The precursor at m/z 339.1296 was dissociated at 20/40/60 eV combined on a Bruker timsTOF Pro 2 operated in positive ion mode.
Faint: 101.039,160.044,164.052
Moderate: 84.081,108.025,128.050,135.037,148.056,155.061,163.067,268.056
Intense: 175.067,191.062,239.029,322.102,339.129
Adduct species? [M+H]+
What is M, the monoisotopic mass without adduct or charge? 338.1213
Possible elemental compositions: C15H19FN4O2S (+3.1 ppm), C8H19F4N6O2P (-5.9 ppm), C12H17F3N4O4 (+6.3 ppm), C7H18ClF3N8O2 (+8.8 ppm); 69 CHNOPSFCl formulas within 10 ppm
Which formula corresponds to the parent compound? C15H19FN4O2S
Determine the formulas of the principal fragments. 322.102 C15H17FN3O2S+; 239.029 C10H8FN2O2S+; 175.067 C10H8FN2+
Determine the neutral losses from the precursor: H3N (ammonia) to 322.102
Groups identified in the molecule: primary amine, sulfonamide, benzene ring, pyrrolidine, pyrazole, aryl fluoride
What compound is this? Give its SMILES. Cc1cnn(-c2ccc(S(=O)(=O)N3CCCC3CN)cc2F)c1
